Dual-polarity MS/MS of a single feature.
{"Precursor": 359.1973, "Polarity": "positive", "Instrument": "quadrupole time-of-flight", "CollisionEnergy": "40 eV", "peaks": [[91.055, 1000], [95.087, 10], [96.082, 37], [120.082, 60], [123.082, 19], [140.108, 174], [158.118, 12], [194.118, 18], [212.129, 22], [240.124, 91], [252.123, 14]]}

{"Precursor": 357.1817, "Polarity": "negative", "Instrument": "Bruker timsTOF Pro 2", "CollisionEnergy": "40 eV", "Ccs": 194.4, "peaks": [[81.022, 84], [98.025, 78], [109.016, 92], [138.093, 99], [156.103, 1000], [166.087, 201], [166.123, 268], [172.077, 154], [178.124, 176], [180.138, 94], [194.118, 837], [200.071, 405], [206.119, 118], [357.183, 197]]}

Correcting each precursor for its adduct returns 358.1900 from 359.1973 as [M+H]+, 358.1890 from 357.1817 as [M-H]-.
1. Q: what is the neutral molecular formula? C20H26N2O4
2. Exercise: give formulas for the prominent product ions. from the [M+H]+ precursor, 240.124 C12H18NO4+; 140.108 C8H14NO+; 120.082 C8H10N+; 96.082 C6H10N+; 91.055 C7H7+
3. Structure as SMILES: O=C(O)CCC1CCCN(C(=O)C2CC(=O)N(Cc3ccccc3)C2)C1
4. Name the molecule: 3-[1-(1-benzyl-5-oxopyrrolidine-3-carbonyl)piperidin-3-yl]propanoic acid
